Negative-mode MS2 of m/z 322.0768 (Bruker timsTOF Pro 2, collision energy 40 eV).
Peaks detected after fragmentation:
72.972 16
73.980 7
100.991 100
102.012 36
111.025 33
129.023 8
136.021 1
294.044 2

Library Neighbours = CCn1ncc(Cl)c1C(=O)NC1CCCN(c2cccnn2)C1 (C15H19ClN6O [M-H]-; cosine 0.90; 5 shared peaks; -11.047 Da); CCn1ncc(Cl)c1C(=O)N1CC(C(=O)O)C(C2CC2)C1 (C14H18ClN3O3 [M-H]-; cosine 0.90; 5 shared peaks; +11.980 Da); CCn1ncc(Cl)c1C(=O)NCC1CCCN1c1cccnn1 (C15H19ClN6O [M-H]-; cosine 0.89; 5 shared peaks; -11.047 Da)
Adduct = [M-H]-
Formula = C15H15ClFN3O2
Fragments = 129.023 C5H6ClN2-; 111.025 C6H4FO-; 100.991 C3H2ClN2-
Smiles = CCn1ncc(Cl)c1C(=O)NC1CCOc2ccc(F)cc21
